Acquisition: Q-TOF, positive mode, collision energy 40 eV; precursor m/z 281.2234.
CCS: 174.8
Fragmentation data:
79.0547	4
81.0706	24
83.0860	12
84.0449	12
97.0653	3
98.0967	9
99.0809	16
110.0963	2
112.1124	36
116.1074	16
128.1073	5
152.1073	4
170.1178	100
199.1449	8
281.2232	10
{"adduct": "[M+H]+", "formula": "C16H28N2O2", "smiles": "C1CCCC(N2CC(C(=O)NCC3CCCOC3)C2)C1"}
